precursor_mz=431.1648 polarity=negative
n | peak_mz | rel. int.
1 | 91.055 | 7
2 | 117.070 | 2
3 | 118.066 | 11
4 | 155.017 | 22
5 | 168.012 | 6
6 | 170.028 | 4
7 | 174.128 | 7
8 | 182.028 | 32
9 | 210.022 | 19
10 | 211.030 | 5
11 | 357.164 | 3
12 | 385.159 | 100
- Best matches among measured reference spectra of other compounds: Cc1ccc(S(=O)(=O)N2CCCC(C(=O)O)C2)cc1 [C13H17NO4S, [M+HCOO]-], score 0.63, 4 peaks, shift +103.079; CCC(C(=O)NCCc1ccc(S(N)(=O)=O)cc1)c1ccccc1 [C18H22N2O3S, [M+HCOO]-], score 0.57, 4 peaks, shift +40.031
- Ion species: [M+HCOO]-
- Formula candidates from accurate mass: C21H26N2O3S (+0.5 ppm), C14H31N2O6PS (+6.6 ppm), C9H23F5N8OS (+7.8 ppm), C17H30Cl2F2N2O (-9.7 ppm); 99 CHNOPSFCl formulas within 10 ppm
- what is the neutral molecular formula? C21H26N2O3S
- Which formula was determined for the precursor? C22H27N2O5S-
- Which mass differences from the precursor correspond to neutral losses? CH2O2 (formic acid from the adduct) to 385.159
- Structure, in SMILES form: CS(=O)(=O)c1ccc(NCC(=O)N2CCC(Cc3ccccc3)CC2)cc1
- MS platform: Bruker timsTOF Pro 2
- Collision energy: 40 eV
- Collision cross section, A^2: 217.3
